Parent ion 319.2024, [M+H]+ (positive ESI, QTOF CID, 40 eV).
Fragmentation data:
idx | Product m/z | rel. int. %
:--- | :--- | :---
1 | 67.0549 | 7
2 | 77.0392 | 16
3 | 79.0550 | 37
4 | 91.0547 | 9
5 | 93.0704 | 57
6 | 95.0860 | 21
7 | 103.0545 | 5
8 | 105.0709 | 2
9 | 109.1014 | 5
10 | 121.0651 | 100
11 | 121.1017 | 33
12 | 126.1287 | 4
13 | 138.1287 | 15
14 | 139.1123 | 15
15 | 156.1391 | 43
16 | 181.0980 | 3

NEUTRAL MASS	318.1943
PRECURSOR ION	C18H27N2O3+
FRAGMENTS	156.1391 C9H18NO+, 138.1287 C9H16N+, 121.1017 C9H13+, 121.0651 C8H9O+, 95.0860 C7H11+, 93.0704 C7H9+, 79.0550 C6H7+, 77.0392 C6H5+
DIAGNOSTIC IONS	91.0547 = benzyl/tropylium, 77.0392 = phenyl
FORMULA	C18H26N2O3
RDBE	7
GROUPS	phenol; urea; benzene ring
SMILES	CC(NC(=O)NC1CCOC12CCCCC2)c1cccc(O)c1
